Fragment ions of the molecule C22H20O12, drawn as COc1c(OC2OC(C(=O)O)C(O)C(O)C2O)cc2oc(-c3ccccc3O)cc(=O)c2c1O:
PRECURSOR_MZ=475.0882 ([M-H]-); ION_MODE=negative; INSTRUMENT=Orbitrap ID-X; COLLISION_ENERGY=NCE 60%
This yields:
dominant (above 30% of base peak): 110.001	165.991	284.031. intermediate (5-30%): 59.014	71.014	85.029	99.009	137.996	185.024	212.047	214.027	267.029.
